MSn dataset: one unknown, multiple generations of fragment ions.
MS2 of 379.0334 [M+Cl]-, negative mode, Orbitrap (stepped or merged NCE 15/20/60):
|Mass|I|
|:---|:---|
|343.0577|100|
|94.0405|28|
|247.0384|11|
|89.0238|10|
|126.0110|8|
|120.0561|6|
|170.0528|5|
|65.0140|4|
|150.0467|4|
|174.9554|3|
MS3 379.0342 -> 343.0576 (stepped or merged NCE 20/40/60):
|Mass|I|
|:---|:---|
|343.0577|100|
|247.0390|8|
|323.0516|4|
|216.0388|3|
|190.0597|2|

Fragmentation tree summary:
C14H12Cl2F3N4O- -(ClH)-> C14H11ClF3N4O-
FORMULA	C14H12ClF3N4O
SMILES	O=C(Nc1ccc(Cl)cc1)c1cnn2c1NCCC2C(F)(F)F
